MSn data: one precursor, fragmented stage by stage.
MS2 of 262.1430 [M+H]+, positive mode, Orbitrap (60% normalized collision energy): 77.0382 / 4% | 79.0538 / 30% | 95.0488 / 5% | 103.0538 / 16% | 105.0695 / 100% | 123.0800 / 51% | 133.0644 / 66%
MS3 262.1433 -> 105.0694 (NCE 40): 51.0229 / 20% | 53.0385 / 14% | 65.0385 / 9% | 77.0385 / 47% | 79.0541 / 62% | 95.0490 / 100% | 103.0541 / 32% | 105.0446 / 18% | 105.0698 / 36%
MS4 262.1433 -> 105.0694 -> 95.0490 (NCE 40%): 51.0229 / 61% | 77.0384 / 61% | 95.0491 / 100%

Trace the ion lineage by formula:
C15H20NO3+ -(C7H11NO3)-> C8H9+
Formula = C15H19NO3
Smiles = Cc1cc(C)cc(C(=O)N2CCCC(C(=O)O)C2)c1
